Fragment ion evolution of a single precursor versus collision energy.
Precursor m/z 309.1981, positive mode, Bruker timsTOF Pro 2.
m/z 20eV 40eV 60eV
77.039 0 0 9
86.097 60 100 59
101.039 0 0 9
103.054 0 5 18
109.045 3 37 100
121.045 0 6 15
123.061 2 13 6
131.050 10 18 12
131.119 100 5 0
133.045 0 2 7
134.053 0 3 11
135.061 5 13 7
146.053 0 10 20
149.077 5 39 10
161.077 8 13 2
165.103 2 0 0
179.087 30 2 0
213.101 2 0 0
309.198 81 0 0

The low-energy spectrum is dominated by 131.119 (C6H15N2O+), the high-energy spectrum by 109.045 (C7H6F+).
Adduct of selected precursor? [M+H]+. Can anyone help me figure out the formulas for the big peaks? 179.087 C11H12FO+, 161.077 C11H10F+, 149.077 C10H10F+, 146.053 C10H7F+, 135.061 C9H8F+, 134.053 C9H7F+, 131.119 C6H15N2O+, 123.061 C8H8F+. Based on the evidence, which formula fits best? C17H25FN2O2. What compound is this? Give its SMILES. CCN(CC)CC(=O)NC1(c2cccc(F)c2)CCOCC1.
